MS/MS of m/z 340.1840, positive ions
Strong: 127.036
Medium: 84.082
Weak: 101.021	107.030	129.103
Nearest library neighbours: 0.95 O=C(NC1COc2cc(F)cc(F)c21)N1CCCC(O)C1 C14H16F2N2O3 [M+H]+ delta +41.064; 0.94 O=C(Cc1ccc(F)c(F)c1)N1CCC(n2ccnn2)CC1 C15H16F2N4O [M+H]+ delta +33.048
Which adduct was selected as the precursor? [M+H]+
Monoisotopic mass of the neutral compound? 339.1758
Possible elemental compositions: C14H24F3N3O3 (-0.7 ppm), C17H23F2N3O2 (+2.6 ppm), C19H30ClNS (-6.0 ppm), C12H21F4N7 (-8.1 ppm); 31 CHNOPSFCl formulas within 10 ppm
State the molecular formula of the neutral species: C17H23F2N3O2
List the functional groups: amide, lactam, secondary amine, benzene ring, aryl fluoride
Deduced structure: CCC(NCC(=O)NC1CCCCNC1=O)c1ccc(F)cc1F
Instrument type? Bruker timsTOF Pro 2
Which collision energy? 60 eV
CCS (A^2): 183.3
